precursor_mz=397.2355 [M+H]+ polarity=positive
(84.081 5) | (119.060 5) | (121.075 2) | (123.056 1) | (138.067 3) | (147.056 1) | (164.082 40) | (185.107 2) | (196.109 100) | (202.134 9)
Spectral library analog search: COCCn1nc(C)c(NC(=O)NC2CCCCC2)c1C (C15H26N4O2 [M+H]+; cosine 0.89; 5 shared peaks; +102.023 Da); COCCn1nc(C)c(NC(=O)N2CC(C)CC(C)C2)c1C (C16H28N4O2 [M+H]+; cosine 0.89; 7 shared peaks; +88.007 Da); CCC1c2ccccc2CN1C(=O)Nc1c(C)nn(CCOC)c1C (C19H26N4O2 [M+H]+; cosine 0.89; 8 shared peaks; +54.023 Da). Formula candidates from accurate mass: C21H28N6O2 (+2.1 ppm), C21H36N2OS2 (+3.3 ppm), C13H33ClN10S (-4.2 ppm), C16H34FN4O4P (-4.9 ppm), C21H30F6 (+7.7 ppm); 57 CHNOPSFCl formulas within 10 ppm. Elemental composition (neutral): C21H28N6O2. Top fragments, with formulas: 202.134 C12H16N3+, 196.109 C9H14N3O2+, 164.082 C8H10N3O+. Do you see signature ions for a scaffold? 84.081 = tetrahydropyridinium (piperidine type). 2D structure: COCCn1nc(C)c(NC(=O)N2CCC(c3c[nH]c4ncccc34)CC2)c1C. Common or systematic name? N-[1-(2-methoxyethyl)-3,5-dimethyl-1H-pyrazol-4-yl]-4-{1H-pyrrolo[2,3-b]pyridin-3-yl}piperidine-1-carboxamide. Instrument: Bruker timsTOF Pro 2. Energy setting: 40 eV. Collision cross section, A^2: 208.9.
